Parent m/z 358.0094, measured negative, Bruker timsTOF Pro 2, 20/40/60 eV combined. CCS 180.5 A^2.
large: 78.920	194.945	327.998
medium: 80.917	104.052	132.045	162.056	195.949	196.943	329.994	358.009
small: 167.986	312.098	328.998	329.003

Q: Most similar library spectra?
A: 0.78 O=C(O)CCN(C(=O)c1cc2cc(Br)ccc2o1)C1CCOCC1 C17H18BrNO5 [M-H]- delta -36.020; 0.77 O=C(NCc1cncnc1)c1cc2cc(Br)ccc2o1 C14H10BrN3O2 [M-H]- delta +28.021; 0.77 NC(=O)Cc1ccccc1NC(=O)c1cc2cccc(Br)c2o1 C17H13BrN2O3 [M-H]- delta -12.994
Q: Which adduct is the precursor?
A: [M-H]-
Q: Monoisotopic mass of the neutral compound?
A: 359.0157
Q: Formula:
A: C17H14BrNO3
Q: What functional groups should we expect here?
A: amide, alcohol, benzene ring, furan, aryl bromide
Q: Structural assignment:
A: O=C(NC(CO)c1ccccc1)c1cc2cc(Br)ccc2o1
Q: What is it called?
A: 5-bromo-N-(2-hydroxy-1-phenylethyl)-1-benzofuran-2-carboxamide
